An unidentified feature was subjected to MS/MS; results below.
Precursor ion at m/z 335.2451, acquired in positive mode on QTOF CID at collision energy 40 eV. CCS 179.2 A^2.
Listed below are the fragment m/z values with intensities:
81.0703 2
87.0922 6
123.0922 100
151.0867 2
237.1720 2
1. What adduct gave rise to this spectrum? [M+H]+
2. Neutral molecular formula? C18H30N4O2
3. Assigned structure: Cc1n[nH]c(C)c1C(C)C(=O)N1CCN(C(=O)CCC(C)C)CC1
